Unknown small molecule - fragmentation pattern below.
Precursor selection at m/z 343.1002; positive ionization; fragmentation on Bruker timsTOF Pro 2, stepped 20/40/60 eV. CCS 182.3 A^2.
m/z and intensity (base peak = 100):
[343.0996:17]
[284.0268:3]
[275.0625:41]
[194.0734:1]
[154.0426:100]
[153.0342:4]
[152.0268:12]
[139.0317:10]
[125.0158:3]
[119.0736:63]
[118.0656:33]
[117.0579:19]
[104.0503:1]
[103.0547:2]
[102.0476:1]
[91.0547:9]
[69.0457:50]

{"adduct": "[M+H]+", "formula": "C14H19ClN4O2S", "smiles": "CCCNS(=O)(=O)NCC(c1ccc(Cl)cc1)n1ccnc1", "name": "{[2-(4-chlorophenyl)-2-(1H-imidazol-1-yl)ethyl]sulfamoyl}(propyl)amine"}
